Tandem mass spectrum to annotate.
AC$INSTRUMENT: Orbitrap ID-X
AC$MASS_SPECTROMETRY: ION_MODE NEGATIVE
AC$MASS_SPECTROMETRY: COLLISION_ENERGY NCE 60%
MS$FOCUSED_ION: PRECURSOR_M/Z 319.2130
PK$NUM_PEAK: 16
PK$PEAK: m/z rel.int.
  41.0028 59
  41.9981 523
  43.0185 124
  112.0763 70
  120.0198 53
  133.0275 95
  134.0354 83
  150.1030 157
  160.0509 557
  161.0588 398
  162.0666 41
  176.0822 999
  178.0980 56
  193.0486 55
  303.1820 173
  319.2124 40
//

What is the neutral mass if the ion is [M-H]-? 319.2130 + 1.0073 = 320.2203 Da.
Exam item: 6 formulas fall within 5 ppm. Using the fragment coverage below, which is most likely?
C12H29ClN8 -0.3 ppm, 31%
C16H32O6 +1.2 ppm, 5%
C10H25FN10O +1.9 ppm, 41%
C17H28N4O2 -3.0 ppm, 98%
With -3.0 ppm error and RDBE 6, C17H28N4O2 fits the fragments better than the alternatives.
Reading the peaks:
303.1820 C16H23N4O2-, loss of CH4
176.0822 C9H10N3O-, loss of C8H17NO
161.0588 C8H7N3O-, loss of C9H20NO
160.0509 C8H6N3O-, loss of C9H21NO
41.9981 CNO-, loss of C16H27N3O; cyanate
Substructures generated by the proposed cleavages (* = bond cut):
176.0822 *C(=O)Nc1cnc(C(C)(C)C)nc1
The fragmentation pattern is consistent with CCOCC1CCCN(C(=O)Nc2cnc(C(C)(C)C)nc2)C1, formula C17H28N4O2.
